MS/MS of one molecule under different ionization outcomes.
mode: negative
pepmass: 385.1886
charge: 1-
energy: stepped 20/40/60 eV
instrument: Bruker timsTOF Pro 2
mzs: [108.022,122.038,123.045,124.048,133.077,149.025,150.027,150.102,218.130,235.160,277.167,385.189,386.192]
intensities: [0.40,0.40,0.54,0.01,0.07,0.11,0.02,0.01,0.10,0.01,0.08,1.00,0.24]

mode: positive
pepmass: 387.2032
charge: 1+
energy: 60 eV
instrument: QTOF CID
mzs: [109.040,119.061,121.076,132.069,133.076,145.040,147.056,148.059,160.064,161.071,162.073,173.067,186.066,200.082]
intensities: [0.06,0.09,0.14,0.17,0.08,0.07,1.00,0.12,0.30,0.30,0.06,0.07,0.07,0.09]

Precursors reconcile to 386.1959 from 385.1886 as [M-H]-, 386.1959 from 387.2032 as [M+H]+.
1. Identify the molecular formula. C20H26N4O4
2. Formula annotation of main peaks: from the [M+H]+ precursor, 161.071 C9H9N2O+; 160.064 C9H8N2O+; 147.056 C8H7N2O+; 132.069 C8H8N2+; 121.076 C7H9N2+
3. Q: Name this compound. 5-{[2-(4-hydroxyphenoxy)acetamido]methyl}-N-(propan-2-yl)-4H,5H,6H,7H-pyrazolo[1,5-a]pyridine-3-carboxamide
4. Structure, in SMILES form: CC(C)NC(=O)c1cnn2c1CC(CNC(=O)COc1ccc(O)cc1)CC2
